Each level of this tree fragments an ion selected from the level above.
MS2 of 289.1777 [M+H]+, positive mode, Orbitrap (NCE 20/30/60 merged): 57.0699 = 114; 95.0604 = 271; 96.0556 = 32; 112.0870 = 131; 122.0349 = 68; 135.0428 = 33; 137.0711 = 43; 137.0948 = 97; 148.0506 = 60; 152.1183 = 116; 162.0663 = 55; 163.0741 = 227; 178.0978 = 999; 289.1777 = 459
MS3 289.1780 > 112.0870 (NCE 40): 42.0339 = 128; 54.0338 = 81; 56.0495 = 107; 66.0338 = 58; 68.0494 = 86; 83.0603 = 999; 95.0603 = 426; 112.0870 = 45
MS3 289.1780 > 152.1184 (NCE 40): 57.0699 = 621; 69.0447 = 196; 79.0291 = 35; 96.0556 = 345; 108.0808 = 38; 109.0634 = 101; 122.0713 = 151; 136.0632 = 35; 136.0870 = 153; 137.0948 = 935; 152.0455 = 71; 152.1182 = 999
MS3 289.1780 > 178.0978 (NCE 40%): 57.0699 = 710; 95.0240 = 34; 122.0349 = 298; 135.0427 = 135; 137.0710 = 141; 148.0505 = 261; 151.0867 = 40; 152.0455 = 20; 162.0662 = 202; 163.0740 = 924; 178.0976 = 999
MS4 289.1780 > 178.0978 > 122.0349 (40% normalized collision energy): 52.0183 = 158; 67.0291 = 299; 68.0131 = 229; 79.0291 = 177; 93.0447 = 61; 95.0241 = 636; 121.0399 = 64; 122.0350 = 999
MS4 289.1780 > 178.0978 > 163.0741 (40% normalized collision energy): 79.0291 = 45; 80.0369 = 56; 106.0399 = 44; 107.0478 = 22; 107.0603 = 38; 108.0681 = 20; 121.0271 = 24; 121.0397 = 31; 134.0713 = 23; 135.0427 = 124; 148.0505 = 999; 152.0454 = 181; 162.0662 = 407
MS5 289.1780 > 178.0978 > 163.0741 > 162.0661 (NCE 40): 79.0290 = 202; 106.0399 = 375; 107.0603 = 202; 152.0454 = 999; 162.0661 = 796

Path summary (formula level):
C14H21N6O+ -(C9H11N3O)-> C5H10N3+
C14H21N6O+ -(C6H7N3O)-> C8H14N3+
C14H21N6O+ -(C5H9N3)-> C9H12N3O+ -(C4H8)-> C5H4N3O+
C14H21N6O+ -(C5H9N3)-> C9H12N3O+ -(CH3)-> C8H9N3O+ -(H)-> C8H8N3O+
1. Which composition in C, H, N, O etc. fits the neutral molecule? C14H20N6O
2. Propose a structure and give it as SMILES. Cn1cc(CNC(=O)Nc2cnc(C(C)(C)C)nc2)cn1
